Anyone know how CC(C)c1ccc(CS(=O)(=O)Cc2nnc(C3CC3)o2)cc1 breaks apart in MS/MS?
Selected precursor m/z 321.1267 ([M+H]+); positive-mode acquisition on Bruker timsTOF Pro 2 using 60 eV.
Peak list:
strong (>30%): 91.055 [C7H7+] 105.070 [C8H9+] 117.070 [C9H9+] 118.078 [C9H10+]
medium (5-30%): 77.039 [C6H5+] 79.055 [C6H7+] 103.055 [C8H7+] 115.055 [C9H7+] 131.086 [C10H11+] 133.102 [C10H13+]
weak (<5%): 69.034 93.070 [C7H9+] 124.063 [C6H8N2O+]
Collision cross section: 171.1
